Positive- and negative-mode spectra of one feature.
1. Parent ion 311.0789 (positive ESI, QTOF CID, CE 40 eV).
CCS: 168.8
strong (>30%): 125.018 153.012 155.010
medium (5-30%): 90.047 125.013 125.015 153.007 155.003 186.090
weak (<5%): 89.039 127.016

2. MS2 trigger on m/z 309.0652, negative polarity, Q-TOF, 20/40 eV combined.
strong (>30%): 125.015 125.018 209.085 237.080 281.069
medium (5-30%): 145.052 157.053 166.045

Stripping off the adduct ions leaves 310.0716 from 311.0789 as [M+H]+; 310.0725 from 309.0652 as [M-H]-.
Based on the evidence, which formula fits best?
C14H15ClN2O4
Annotate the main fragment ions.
from the [M-H]- precursor, 281.069 C13H14ClN2O3-, 237.080 C12H14ClN2O-, 209.085 C11H14ClN2-
Enter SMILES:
Cc1cccc(C(=O)N2CCN(C(=O)C(=O)O)CC2)c1Cl
